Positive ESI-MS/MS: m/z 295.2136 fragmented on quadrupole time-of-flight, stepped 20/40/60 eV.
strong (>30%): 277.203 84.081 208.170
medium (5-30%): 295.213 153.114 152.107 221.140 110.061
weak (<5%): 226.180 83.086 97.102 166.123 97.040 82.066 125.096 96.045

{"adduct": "[M+H]+", "neutral_mass": "294.2056", "precursor_ion": "C15H27N4O2+", "fragments": "277.203 C15H25N4O+; 208.170 C13H22NO+; 84.081 C5H10N+", "neutral_losses": "H2O (water) to 277.203", "diagnostic_ions": "84.081 = tetrahydropyridinium (piperidine type)", "formula": "C15H26N4O2", "rdbe": "5", "groups": "amide; alcohol; piperidine", "name": "3-hydroxy-5,5-dimethyl-1-[4-(1H-1,2,3-triazol-1-yl)piperidin-1-yl]hexan-1-one", "smiles": "CC(C)(C)CC(O)CC(=O)N1CCC(n2ccnn2)CC1"}
